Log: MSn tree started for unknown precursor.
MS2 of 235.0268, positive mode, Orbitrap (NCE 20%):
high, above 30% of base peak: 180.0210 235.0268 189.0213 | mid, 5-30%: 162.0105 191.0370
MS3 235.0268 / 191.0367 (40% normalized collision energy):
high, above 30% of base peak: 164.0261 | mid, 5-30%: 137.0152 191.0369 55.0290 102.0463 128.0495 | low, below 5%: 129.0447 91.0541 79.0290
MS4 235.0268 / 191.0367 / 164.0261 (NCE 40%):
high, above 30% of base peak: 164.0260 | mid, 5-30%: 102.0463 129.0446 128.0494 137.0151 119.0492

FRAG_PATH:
C11H8ClN2O2+, minus CO2 gives C10H8ClN2+, minus CHN gives C9H7ClN+
adduct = [M+H]+
formula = C11H7ClN2O2
smiles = O=C(O)c1cc(-c2ccccc2Cl)ncn1
